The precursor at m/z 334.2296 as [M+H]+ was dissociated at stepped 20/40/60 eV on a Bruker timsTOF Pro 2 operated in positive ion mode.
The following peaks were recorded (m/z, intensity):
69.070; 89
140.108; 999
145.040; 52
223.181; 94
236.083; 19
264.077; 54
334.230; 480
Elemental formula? C19H28FN3O
Output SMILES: O=C(NCCN1CCC(Nc2ccccc2F)CC1)C1CCCC1
